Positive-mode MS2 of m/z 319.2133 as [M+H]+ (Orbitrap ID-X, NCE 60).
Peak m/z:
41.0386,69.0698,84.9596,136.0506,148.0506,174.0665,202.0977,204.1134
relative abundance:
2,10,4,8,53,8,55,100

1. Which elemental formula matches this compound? C17H26N4O2
2. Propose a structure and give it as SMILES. CCC1(O)CCN(C(=O)Nc2ccc(N3CCCCC3)nc2)C1
3. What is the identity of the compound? 3-ethyl-3-hydroxy-N-[6-(piperidin-1-yl)pyridin-3-yl]pyrrolidine-1-carboxamide
